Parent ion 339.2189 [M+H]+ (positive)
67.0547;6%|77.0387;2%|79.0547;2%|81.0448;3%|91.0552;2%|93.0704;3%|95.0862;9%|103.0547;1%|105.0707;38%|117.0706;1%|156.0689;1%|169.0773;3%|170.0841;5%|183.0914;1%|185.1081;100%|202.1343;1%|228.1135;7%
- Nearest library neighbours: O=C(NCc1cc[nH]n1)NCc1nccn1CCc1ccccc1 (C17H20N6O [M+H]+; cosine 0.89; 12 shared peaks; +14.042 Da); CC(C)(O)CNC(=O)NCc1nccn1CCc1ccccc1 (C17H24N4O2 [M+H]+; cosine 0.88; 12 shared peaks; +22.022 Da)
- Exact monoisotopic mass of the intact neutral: 338.2107
- Based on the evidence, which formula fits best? C20H26N4O
- Annotated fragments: 228.1135 C13H14N3O+, 185.1081 C12H13N2+, 170.0841 C11H10N2+, 105.0707 C8H9+, 95.0862 C7H11+, 93.0704 C7H9+, 81.0448 C4H5N2+, 67.0547 C5H7+
- Suggested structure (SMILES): O=C(NCc1nccn1CCc1ccccc1)NC(C1CC1)C1CC1
- MS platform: Bruker timsTOF Pro 2
- CE: 40 eV
- CCS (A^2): 181.7
